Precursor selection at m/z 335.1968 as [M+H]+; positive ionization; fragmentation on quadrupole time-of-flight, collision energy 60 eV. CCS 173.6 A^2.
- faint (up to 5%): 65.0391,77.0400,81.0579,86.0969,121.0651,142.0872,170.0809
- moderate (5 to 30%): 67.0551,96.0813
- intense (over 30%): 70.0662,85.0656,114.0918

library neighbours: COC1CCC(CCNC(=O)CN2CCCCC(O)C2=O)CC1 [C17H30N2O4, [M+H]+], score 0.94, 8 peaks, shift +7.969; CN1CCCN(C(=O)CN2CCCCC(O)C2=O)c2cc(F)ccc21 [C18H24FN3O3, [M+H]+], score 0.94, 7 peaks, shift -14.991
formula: C18H26N2O4
fragments: 114.0918 C6H12NO+, 85.0656 C5H9O+, 70.0662 C4H8N+
groups: amide; lactam; alcohol; benzene ring
smiles: CCOc1cccc(CCNC(=O)CN2CCCCC(O)C2=O)c1
name: N-[2-(3-ethoxyphenyl)ethyl]-2-(3-hydroxy-2-oxoazepan-1-yl)acetamide
